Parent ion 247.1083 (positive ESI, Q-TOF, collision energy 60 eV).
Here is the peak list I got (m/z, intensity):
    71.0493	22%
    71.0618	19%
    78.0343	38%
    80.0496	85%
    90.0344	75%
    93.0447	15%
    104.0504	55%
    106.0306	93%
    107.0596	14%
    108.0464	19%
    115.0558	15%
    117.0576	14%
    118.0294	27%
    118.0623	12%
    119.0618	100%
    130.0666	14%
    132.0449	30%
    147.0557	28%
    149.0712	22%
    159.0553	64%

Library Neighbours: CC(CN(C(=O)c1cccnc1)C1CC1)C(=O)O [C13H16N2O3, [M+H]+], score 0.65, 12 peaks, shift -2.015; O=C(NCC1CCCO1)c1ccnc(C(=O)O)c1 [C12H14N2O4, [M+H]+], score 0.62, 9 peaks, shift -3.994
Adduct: [M+H]+
Formula: C13H14N2O3
Precursor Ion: C13H15N2O3+
Fragments: 159.0553 C9H7N2O+, 147.0557 C8H7N2O+, 132.0449 C8H6NO+, 119.0618 C7H7N2+, 104.0504 C7H6N+, 90.0344 C6H4N+, 80.0496 C5H6N+, 78.0343 C5H4N+
Groups: amide; benzene ring
Smiles: Cc1nc2c(NC(=O)C3CCCO3)cccc2o1
Name: (2R)-N-(2-methyl-1,3-benzoxazol-4-yl)oxolane-2-carboxamide
